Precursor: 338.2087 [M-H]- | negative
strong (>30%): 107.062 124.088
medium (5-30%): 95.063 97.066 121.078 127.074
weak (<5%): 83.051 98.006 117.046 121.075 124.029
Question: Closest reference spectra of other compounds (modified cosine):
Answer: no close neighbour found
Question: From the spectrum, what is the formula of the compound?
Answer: C17H29N3O4
Question: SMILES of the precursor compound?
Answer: COCCn1nc(C)c(CNC(=O)C(C)(O)C2CCOCC2)c1C
Question: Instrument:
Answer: Bruker timsTOF Pro 2
Question: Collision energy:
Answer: 60 eV
Question: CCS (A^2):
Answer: 184.2
